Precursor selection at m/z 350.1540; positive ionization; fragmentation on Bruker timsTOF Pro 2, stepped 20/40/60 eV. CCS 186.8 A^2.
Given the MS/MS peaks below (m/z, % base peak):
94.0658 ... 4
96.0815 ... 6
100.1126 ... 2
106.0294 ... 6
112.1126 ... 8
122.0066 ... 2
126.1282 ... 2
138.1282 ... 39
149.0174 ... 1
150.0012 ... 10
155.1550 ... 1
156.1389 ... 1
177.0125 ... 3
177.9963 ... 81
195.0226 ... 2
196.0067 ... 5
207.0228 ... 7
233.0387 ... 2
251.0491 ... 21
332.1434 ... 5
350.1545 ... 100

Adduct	[M+H]+
Formula	C17H23N3O3S
Smiles	CC1CCN(CC(O)CNC(=O)c2csc(-c3ccoc3)n2)CC1
Name	2-(furan-3-yl)-N-[2-hydroxy-3-(4-methylpiperidin-1-yl)propyl]-1,3-thiazole-4-carboxamide
